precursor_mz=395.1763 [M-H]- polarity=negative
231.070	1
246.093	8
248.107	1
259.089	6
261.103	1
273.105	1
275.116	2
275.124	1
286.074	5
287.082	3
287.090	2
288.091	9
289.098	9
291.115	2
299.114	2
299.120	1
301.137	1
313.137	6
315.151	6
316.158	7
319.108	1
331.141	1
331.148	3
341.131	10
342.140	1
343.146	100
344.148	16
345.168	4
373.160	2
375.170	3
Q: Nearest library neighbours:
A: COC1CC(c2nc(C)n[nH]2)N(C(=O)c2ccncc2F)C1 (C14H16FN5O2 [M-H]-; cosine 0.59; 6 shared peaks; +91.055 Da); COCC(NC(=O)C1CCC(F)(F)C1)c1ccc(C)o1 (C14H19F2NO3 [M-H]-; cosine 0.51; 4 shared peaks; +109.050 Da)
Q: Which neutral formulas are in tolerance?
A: C18H34ClO5P (+0.9 ppm), C23H25FN2O3 (-3.4 ppm), C24H23F3N2 (+5.7 ppm), C11H28ClF3N8S (+9.5 ppm); 93 CHNOPSFCl formulas within 10 ppm
Q: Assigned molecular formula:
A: C23H25FN2O3
Q: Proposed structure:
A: COC(C)(C(=O)Nc1ccc2c(c1)CCC(=O)N2CC1CC1)c1ccccc1F
Q: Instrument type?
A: Bruker timsTOF Pro 2
Q: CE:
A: 40 eV
Q: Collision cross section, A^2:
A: 203.9
